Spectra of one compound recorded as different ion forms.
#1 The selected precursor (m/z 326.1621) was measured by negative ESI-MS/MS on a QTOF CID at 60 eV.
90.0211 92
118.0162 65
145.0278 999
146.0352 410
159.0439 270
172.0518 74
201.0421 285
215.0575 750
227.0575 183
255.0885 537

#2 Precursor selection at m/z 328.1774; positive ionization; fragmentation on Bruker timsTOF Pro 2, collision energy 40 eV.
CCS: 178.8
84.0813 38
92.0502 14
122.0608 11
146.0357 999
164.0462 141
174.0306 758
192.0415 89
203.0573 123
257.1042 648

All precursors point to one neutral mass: 327.1694 from 326.1621 as [M-H]-; 327.1701 from 328.1774 as [M+H]+.
formula: C17H21N5O2
fragments: from the [M+H]+ precursor, 257.1042 C13H13N4O2+, 203.0573 C9H7N4O2+, 174.0306 C8H4N3O2+, 146.0357 C7H4N3O+, 84.0813 C5H10N+
smiles: O=C(c1cc2c(=O)[nH]cnc2cn1)N1CCCC(N2CCCC2)C1
